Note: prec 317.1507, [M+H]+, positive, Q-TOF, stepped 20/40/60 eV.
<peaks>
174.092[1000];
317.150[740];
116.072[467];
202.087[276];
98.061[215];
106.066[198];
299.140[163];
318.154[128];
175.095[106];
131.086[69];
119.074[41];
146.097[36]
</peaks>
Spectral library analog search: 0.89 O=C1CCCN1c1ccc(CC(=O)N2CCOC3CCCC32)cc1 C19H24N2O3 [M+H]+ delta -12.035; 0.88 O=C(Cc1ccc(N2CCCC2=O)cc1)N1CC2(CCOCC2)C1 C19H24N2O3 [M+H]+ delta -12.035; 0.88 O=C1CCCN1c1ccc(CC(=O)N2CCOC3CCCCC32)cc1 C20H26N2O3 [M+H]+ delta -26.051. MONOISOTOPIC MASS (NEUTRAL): 316.1423. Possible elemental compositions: C10H20N8O2S (+1.4 ppm), C17H20N2O4 (+3.5 ppm), C14H24ClF3O2 (+5.5 ppm); 46 CHNOPSFCl formulas within 10 ppm. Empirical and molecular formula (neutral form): C17H20N2O4. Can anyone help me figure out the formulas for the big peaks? 202.087 C12H12NO2+, 174.092 C11H12NO+, 116.072 C5H10NO2+. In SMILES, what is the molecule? N1(c2ccc(CC(=O)N3CCC(C(=O)O)C3)cc2)CCCC1=O.
